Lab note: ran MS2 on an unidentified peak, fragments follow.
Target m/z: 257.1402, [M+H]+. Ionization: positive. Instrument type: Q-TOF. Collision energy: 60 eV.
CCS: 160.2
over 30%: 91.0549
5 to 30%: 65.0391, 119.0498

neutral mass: 256.1324
precursor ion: C14H17N4O+
formula: C14H16N4O
groups: amide, aniline nitrogen, benzene ring
smiles: Cc1ccccc1C(=O)NCCNc1cnccn1
